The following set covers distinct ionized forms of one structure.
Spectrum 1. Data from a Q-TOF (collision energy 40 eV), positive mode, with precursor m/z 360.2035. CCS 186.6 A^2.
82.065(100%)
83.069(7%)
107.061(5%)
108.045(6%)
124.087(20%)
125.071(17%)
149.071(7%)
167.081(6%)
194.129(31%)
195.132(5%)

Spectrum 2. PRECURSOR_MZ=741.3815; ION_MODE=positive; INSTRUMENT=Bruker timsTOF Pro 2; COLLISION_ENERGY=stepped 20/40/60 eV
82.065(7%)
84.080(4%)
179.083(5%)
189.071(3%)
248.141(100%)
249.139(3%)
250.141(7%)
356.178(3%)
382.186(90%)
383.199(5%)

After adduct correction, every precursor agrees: 359.1962 from 360.2035 as [M+H]+, 359.1961 from 741.3815 as [2M+Na]+.
{"formula": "C18H25N5O3", "fragments": "from the [2M+Na]+ precursor, 382.186 C18H25N5NaO3+, 84.080 C5H10N+, 82.065 C5H8N+", "smiles": "C(NC(C)=O)c1cc(OC2CCN(Cc3noc(CCC)n3)C2)ccn1"}
